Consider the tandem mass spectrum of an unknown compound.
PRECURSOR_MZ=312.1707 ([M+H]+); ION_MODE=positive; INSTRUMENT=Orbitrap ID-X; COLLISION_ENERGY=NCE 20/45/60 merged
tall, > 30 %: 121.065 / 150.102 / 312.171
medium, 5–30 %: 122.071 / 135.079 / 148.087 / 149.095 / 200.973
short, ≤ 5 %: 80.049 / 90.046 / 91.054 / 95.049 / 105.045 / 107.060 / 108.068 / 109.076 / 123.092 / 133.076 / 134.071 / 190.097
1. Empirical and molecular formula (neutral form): C18H21N3O2
2. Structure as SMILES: COc1ccc(CCC(=O)N2CCNc3ncc(C)cc32)cc1
3. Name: 3-(4-methoxyphenyl)-1-{7-methyl-1H,2H,3H,4H-pyrido[2,3-b]pyrazin-1-yl}propan-1-one
